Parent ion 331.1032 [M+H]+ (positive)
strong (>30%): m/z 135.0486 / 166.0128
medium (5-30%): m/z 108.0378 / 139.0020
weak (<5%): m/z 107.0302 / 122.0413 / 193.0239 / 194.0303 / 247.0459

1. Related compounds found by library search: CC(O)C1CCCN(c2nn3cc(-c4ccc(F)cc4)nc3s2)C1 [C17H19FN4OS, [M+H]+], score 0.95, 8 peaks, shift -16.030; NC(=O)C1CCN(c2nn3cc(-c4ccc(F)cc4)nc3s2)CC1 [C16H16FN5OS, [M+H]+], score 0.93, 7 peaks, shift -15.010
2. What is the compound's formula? C16H15FN4OS
3. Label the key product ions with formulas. 247.0459 C11H8FN4S+
4. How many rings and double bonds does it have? 11
5. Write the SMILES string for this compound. OC1CN(c2nn3cc(-c4ccc(F)cc4)nc3s2)CC12CC2
6. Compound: 5-[6-(4-fluorophenyl)imidazo[2,1-b][1,3,4]thiadiazol-2-yl]-5-azaspiro[2.4]heptan-7-ol
7. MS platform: Bruker timsTOF Pro 2
8. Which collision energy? 60 eV
9. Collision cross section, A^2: 180.0
